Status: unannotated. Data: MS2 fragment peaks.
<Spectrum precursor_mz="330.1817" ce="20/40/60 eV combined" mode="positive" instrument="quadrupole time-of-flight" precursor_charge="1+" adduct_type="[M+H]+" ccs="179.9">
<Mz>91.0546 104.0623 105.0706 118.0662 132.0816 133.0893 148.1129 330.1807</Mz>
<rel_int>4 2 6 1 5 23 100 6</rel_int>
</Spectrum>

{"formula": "C18H23N3O3", "groups": "amide; alcohol; tertiary amine; benzene ring", "smiles": "CN(C)C(Cc1ccccc1)C(=O)N1CC(c2cc(CO)on2)C1", "name": "2-(dimethylamino)-1-{3-[5-(hydroxymethyl)-1,2-oxazol-3-yl]azetidin-1-yl}-3-phenylpropan-1-one"}
